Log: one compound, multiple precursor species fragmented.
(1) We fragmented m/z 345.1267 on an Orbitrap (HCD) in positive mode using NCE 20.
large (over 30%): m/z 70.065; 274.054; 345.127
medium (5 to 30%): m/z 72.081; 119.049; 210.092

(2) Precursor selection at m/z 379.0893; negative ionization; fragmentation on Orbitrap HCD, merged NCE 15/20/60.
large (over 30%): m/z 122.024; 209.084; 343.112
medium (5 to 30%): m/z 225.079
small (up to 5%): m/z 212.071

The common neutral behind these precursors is 344.1194 from 345.1267 as [M+H]+, 344.1199 from 379.0893 as [M+Cl]-.
Q: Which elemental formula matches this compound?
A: C18H20N2O3S
Q: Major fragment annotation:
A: from the [M+Cl]- precursor, 343.112 C18H19N2O3S-
Q: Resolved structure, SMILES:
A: c1(NC(=O)c2cccc(C)c2)ccc(S(=O)(=O)N2CCCC2)cc1
Q: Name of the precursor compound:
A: 3-methyl-N-[4-(pyrrolidin-1-ylsulfonyl)phenyl]benzamide
